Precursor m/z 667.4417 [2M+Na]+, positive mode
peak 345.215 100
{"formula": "C18H30N2O3", "instrument": "Bruker timsTOF Pro 2", "collision_energy": "20/40/60 eV combined", "ccs": "261.2"}
